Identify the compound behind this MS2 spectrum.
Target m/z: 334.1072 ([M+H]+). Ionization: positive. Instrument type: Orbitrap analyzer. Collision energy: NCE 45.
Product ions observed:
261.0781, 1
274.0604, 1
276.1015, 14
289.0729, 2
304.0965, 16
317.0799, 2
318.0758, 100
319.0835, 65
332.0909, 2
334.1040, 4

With [M+H]+ as the ion type, we get M = 334.1072 - 1.0073 = 333.0999.
Candidate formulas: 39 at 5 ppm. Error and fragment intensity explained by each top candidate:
C12H16F5NO4 -0.1 ppm, 99%
C20H15NO4 -0.6 ppm, 99%
C10H13F2N7O4 +0.6 ppm, 99%
Equal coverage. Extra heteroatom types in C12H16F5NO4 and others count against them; C20H15NO4 stands (-0.6 ppm, RDBE 14).
Going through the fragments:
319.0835 C19H13NO4+, loss of a methyl radical (CH3)
318.0758 C19H12NO4+, loss of CH4
304.0965 C19H14NO3+, loss of formaldehyde (CH2O)
276.1015 C18H14NO2+, loss of C2H2O2
Parts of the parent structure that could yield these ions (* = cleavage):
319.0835 *N1Cc2c(ccc3c2OCO3)-c2ccc3cc4c(cc3c21)OCO4
318.0758 *N1Cc2c(ccc3c2OCO3)-c2ccc3cc4c(cc3c21)OCO4
Metabolite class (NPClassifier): Alkaloids; Tyrosine alkaloids; Isoquinoline alkaloids
These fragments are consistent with Dihydrosanguinarine, C20H15NO4 (c12ccc3c(c1cc1c(c2)OCO1)N(C)Cc1c-3ccc2c1OCO2).
